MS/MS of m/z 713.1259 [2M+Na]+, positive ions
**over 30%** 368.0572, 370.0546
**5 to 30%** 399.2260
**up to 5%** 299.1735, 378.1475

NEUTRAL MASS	345.0680
FORMULA	C17H13ClFN3O2
FRAGMENTS	368.0572 C17H13ClFN3NaO2+
RDBE	12
INSTRUMENT	Bruker timsTOF Pro 2
COLLISION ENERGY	20/40/60 eV combined
CCS	256.2
